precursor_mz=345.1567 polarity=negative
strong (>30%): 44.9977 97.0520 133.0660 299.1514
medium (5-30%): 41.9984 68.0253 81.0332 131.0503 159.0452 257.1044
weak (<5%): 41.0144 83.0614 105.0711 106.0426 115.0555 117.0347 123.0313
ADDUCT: [M+HCOO]-
NEUTRAL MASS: 300.1586
CANDIDATE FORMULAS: C16H20N4O2 (-0.4 ppm), C8H24N6O4S (+1.7 ppm), C15H24O6 (+4.0 ppm), C9H17FN10O (+4.7 ppm); 15 CHNOPSFCl formulas within 5 ppm
FORMULA: C16H20N4O2
FRAGMENTS: 299.1514 C16H19N4O2-, 133.0660 C9H9O-, 97.0520 C3H5N4-
DIAGNOSTIC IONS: 41.9984 = cyanate
SMILES: CC(C)n1cnnc1CNC(=O)C1CCOc2ccccc21
INSTRUMENT: Orbitrap ID-X, MSn scans merged into one pseudo-MS2
COLLISION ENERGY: merged NCE 15/20/40/60
